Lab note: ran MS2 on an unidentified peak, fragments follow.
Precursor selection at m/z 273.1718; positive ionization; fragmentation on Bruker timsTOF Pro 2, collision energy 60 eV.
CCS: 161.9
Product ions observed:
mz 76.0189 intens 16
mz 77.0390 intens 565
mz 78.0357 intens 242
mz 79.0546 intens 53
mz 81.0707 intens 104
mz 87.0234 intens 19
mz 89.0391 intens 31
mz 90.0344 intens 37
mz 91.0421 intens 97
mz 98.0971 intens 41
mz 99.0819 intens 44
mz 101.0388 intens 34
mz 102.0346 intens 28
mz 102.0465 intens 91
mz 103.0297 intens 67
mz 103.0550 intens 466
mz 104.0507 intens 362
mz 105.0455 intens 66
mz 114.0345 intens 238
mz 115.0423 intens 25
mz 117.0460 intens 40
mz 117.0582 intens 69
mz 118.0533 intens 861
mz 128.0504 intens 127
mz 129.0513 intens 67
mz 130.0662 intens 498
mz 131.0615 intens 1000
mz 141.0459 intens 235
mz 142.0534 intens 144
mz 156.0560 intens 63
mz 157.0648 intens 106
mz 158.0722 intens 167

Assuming [M+H]+, what neutral mass results? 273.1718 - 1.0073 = 272.1645 Da.
10 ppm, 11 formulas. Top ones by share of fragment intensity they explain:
C12H21FN4O2 -1.2 ppm, 21%
C15H20N4O +3.0 ppm, 92%
C13H25N2O2P -3.1 ppm, 15%
C8H17FN10 +8.7 ppm, 71%
C12H24N4OS -9.4 ppm, 14%
Fragment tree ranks C15H20N4O first (+3.0 ppm, RDBE 8).
Consistent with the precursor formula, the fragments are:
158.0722 C9H8N3+, loss of C6H13NO
141.0459 C9H5N2+, loss of C6H16N2O
131.0615 C8H7N2+, loss of C7H14N2O
118.0533 C7H6N2+, loss of C8H15N2O
78.0357 C5H4N+, loss of C10H17N3O
Fragment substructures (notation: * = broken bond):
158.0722 *Cc1c[nH]nc1-c1cccnc1
78.0357 *c1cccnc1
Here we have [(2-methyloxolan-2-yl)methyl]({[3-(pyridin-3-yl)-1H-pyrazol-4-yl]methyl})amine, C15H20N4O, whose SMILES is CC1(CNCc2c[nH]nc2-c2cccnc2)CCCO1.
